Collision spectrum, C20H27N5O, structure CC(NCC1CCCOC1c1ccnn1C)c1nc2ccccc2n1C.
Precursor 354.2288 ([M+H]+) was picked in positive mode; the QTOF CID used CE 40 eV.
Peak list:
92.0504|0.046[C6H6N+] 95.0616|0.041[C5H7N2+] 109.0764|0.025[C6H9N2+]
133.0766|1.000[C8H9N2+] 137.0716|0.036[C7H9N2O+] 159.0923|0.688[C10H11N2+]
165.1031|0.222[C9H13N2O+] 179.1189|0.125[C10H15N2O+] 181.1349|0.056[C10H17N2O+]
222.1609|0.045[C12H20N3O+]
Collision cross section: 183.6
